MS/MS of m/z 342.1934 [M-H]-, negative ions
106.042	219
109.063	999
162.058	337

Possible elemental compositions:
C14H30FNO7 (+0.1 ppm), C18H25N5O2 (-0.4 ppm), C11H30FN7S2 (+5.4 ppm); 27 CHNOPSFCl formulas within 10 ppm
What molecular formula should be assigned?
C18H25N5O2
Contained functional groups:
amide, methoxy, tertiary amine, benzene ring, piperazine
Putative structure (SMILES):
CCc1nc(CN2CCN(C(=O)c3ccc(C)c(OC)c3)CC2)n[nH]1
MS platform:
Bruker timsTOF Pro 2
Energy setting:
60 eV
CCS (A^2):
215.3
